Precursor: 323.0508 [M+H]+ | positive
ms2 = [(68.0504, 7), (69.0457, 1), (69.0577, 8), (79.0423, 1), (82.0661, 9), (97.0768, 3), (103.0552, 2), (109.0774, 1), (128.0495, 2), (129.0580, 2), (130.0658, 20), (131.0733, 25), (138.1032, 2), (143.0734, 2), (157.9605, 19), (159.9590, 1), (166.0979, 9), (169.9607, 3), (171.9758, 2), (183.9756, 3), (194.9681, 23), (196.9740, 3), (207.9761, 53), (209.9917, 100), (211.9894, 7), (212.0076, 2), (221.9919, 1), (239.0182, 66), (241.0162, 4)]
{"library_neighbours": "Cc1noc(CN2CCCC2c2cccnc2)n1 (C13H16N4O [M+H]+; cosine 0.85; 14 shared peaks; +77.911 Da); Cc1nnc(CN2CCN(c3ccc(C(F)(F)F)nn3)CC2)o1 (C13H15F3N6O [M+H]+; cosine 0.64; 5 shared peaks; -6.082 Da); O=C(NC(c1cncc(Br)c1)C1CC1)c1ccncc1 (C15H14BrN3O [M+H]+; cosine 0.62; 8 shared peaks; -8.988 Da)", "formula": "C13H15BrN4O", "smiles": "Cc1noc(CN2CCCC2c2cncc(Br)c2)n1", "instrument": "Bruker timsTOF Pro 2", "collision_energy": "40 eV", "ccs": "162.6"}
